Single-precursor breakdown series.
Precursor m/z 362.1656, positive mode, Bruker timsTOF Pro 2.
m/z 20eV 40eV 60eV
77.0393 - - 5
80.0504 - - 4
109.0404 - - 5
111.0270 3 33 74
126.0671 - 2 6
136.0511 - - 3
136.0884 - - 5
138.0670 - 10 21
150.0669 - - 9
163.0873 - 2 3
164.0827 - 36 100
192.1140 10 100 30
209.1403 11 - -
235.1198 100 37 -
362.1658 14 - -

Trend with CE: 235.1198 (C11H15N4O2+) dominant early, 164.0827 (C8H10N3O+) dominant late.
ADDUCT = [M+H]+
FORMULA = C17H23N5O2S
SMILES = Cc1cscc1CNC(=O)NC1CCCN(c2nccn(C)c2=O)C1
